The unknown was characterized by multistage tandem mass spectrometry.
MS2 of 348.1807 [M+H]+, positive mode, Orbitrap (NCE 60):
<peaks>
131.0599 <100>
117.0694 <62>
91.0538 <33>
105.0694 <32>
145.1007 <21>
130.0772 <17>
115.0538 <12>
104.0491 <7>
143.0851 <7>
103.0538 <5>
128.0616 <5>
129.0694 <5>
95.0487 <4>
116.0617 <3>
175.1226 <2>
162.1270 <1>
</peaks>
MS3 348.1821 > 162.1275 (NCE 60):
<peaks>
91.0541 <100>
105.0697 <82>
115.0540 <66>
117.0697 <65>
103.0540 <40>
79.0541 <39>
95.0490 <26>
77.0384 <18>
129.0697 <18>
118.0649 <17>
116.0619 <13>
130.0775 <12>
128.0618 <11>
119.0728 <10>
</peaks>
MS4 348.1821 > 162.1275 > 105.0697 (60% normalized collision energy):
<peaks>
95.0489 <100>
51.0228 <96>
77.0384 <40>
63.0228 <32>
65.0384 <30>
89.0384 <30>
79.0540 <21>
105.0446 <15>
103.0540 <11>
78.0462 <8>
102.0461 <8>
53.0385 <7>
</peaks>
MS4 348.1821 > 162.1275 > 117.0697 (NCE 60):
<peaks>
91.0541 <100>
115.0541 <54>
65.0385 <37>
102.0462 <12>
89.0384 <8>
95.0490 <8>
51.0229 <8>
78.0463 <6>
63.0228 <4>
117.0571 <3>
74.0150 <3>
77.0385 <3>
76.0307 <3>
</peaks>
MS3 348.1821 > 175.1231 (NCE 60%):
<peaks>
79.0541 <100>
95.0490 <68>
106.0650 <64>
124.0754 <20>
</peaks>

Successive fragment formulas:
C20H22N5O+ -(C9H6N4O)-> C11H16N+ -(C3H7N)-> C8H9+
C20H22N5O+ -(C9H6N4O)-> C11H16N+ -(C2H7N)-> C9H9+
FORMULA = C20H21N5O
SMILES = n1nncn1-c1ccc(CC(=O)N2CCc3ccccc3C2CC)cc1
